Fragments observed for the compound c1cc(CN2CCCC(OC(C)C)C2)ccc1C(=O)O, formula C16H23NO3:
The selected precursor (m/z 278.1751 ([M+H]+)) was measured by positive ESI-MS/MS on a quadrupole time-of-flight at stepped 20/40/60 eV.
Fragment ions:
  77.0393   0.13 C6H5+
  79.0548   0.03 C6H7+
  107.0499   0.81 C7H7O+
  135.0452   0.91 C8H7O2+
  218.1188   1.00 C13H16NO2+
  236.1287   0.03 C13H18NO3+
  278.1755   0.99 C16H24NO3+
CCS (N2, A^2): 168.4
